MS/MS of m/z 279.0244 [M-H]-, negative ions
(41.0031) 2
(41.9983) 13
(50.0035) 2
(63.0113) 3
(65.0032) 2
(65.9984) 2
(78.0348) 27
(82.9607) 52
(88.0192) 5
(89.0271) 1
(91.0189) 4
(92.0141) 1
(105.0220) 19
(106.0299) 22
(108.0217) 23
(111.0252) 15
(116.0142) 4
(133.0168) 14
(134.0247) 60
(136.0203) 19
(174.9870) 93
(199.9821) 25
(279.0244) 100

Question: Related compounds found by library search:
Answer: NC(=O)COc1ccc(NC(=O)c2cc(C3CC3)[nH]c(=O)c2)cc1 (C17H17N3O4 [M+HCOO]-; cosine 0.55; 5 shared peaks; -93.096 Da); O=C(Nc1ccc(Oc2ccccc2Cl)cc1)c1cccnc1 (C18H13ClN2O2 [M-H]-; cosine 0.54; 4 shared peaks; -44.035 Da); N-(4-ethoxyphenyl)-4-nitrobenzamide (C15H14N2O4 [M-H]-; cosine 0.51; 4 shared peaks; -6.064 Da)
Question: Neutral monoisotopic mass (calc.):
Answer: 280.0318
Question: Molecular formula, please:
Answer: C12H9FN2O3S
Question: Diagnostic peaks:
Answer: 41.9983 = cyanate
Question: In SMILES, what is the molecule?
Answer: O=C(Nc1ccc(S(=O)(=O)F)cc1)c1ccncc1
Question: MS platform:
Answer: Orbitrap ID-X, MSn scans merged into one pseudo-MS2
Question: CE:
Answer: NCE 20/40/60 merged
